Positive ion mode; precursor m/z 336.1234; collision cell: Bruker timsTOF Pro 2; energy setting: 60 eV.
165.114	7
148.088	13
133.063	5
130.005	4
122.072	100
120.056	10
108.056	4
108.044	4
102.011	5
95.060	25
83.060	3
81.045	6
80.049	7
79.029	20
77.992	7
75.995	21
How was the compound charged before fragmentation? [M+H]+. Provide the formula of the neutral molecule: C15H18ClN5O2. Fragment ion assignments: 165.114 C8H13N4+, 122.072 C6H8N3+, 120.056 C6H6N3+, 95.060 C5H7N2+, 81.045 C4H5N2+, 80.049 C5H6N+, 79.029 C4H3N2+, 75.995 C2H3ClN+. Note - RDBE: 9. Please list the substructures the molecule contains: amide; piperazine; aryl chloride. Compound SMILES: Cc1noc(Cl)c1CCC(=O)N1CCN(c2cnccn2)CC1.
